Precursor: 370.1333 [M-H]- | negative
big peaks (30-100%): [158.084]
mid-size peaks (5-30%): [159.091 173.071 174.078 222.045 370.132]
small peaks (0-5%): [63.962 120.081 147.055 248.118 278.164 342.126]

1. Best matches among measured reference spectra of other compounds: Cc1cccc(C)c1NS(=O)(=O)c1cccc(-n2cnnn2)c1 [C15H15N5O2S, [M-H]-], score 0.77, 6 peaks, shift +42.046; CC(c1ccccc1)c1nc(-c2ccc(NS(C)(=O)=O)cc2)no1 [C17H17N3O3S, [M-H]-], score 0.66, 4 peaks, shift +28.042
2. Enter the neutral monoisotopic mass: 371.1416
3. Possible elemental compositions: C18H21N5O2S (-2.7 ppm), C12H20F3N5O5 (-2.9 ppm), C10H19F6N5O3 (+3.7 ppm); 38 CHNOPSFCl formulas within 5 ppm
4. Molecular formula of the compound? C18H21N5O2S
5. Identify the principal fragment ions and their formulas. 120.081 C8H10N-, 63.962 O2S-
6. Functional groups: aniline nitrogen; sulfonamide; benzene ring
7. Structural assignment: c1ccc(C)c(NS(=O)(=O)c2c(C)cc(C)c(-n3cnnn3)c2C)c1C
8. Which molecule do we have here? N-(2,6-dimethylphenyl)-2,4,6-trimethyl-3-(1H-tetraazol-1-yl)benzenesulfonamide
9. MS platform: Orbitrap ID-X
10. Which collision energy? 20% (normalized)
